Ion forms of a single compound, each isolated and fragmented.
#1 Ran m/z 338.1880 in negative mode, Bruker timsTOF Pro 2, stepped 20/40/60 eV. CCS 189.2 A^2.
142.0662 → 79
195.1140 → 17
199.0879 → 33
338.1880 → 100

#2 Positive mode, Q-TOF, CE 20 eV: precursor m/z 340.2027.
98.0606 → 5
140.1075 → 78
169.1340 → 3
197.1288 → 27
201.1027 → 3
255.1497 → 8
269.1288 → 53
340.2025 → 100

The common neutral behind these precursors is 339.1953 from 338.1880 as [M-H]-; 339.1954 from 340.2027 as [M+H]+.
1. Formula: C20H25N3O2
2. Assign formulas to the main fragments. from the [M-H]- precursor, 199.0879 C12H11N2O-, 195.1140 C10H15N2O2-, 142.0662 C10H8N-
3. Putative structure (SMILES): CC(C)C1NCCC1C(=O)NCC(=O)Nc1cccc2ccccc12
